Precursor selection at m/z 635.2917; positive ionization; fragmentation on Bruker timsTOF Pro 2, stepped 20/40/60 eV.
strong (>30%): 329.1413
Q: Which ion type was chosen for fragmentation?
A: [2M+Na]+
Q: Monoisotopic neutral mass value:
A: 306.1514
Q: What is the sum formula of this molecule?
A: C15H22N4OS
Q: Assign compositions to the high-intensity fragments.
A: 329.1413 C15H22N4NaOS+
